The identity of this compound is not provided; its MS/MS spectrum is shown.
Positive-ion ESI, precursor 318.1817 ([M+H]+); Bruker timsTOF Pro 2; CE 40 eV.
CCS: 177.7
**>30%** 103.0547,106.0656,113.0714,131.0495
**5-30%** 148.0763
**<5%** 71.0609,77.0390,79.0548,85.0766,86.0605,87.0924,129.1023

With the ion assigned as [M+H]+, the free molecule has mass 318.1817 - 1.0073 = 317.1744.
Accurate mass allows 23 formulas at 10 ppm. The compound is C17H23N3O3 (+1.5 ppm, 8 rings plus double bonds).
Fragment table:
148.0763 C9H10NO+, loss of C8H14N2O2
131.0495 C9H7O+, loss of C8H17N3O2
129.1023 C6H13N2O+, loss of C11H11NO2
113.0714 C5H9N2O+, loss of C12H15NO2
106.0656 C7H8N+, loss of C10H16N2O3
103.0547 C8H7+, loss of C9H17N3O3
87.0924 C4H11N2+, loss of C13H13NO3
Substructure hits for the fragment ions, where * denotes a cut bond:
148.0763 *C(NC(C)=O)c1ccccc1
131.0495 *C(=O)CC(*)c1ccccc1
129.1023 *N1CCN(C(C)=O)CC1
106.0656 *NC(*)c1ccccc1
Answer: C17H23N3O3, CC(=O)NC(CC(=O)N1CCN(C(C)=O)CC1)c1ccccc1
